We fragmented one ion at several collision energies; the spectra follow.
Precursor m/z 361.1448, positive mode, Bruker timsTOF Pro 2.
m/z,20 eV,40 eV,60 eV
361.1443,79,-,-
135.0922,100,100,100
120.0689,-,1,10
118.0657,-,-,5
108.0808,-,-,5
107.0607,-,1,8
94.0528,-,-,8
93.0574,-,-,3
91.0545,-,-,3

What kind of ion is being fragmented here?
[M+H]+
Top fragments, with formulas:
135.0922 C8H11N2+, 120.0689 C7H8N2+
MolecularFormula:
C16H20N6O2S
Predicted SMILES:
C(NS(=O)(=O)c1cnc2c(c1)c(C)nn2C)c1cn2c(n1)CCCC2
